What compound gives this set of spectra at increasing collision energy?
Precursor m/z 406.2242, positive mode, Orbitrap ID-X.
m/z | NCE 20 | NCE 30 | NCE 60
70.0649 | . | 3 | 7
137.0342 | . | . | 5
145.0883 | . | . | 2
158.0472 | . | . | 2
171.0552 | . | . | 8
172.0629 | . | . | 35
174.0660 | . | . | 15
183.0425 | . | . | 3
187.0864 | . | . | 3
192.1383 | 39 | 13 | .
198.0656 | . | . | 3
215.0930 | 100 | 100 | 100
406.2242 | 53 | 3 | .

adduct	[M+H]+
formula	C23H27N5O2
smiles	COc1cccc(CC2CCCN2C(=O)Nc2ccc(-n3nc(C)cc3C)nc2)c1
